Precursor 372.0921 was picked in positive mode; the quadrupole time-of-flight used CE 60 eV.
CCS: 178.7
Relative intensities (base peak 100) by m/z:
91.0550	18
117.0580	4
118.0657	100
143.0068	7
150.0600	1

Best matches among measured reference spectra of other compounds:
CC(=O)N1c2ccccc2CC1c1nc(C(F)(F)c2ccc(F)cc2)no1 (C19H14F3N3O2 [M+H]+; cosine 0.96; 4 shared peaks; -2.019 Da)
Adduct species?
[M+H]+
Formulas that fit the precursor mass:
C19H15ClFN3O2 (+3.1 ppm), C15H13F4N5S (+5.5 ppm), C14H18N3O7P (-9.2 ppm); 129 CHNOPSFCl formulas within 10 ppm
What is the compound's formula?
C19H15ClFN3O2
Annotated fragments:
143.0068 C7H5ClF+; 118.0657 C8H8N+
Structure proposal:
c1cccc2c1N(C(C)=O)C(c1nc(Cc3ccc(F)cc3Cl)no1)C2
